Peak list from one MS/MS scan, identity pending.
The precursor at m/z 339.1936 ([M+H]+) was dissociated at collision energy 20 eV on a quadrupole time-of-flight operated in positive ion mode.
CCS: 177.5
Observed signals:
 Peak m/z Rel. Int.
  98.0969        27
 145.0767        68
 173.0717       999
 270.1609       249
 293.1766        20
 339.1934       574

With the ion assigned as [M+H]+, the free molecule has mass 339.1936 - 1.0073 = 338.1863.
Note: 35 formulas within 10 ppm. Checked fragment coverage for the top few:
C15H23FN6O2 -1.0 ppm, 100%
C15H31O6P +1.5 ppm, 97%
C18H22N6O +2.4 ppm, 100%
C12H24F2N6O3 -4.4 ppm, 100%
C15H26N6OS -7.6 ppm, 100%
Result: C18H22N6O (+2.4 ppm, RDBE 11). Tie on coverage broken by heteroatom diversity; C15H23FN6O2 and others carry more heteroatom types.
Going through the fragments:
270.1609 C16H20N3O+, loss of C2H3N3
173.0717 C10H9N2O+, loss of C8H14N4
145.0767 C9H9N2+, loss of C9H14N4O
The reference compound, Cc1cccc2nc(CN3CCC(Cn4ccnn4)CC3)cc(=O)n12, has the formula C18H22N6O.
